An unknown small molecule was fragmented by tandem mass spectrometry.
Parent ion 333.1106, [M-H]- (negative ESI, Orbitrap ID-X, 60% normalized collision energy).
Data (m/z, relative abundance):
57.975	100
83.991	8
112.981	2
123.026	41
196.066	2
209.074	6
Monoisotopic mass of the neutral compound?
334.1174
Identify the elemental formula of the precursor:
C17H21N2OS2-
For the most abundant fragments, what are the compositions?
57.975 CNS-
Peak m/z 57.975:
CNS-
Single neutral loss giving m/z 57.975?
C16H21NOS
Molecular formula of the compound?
C17H22N2OS2
IHD?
8
Present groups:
lactam, thioether, benzene ring
What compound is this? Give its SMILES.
O=C1C(CSCc2ccccc2)NC(=S)N1C1CCCCC1
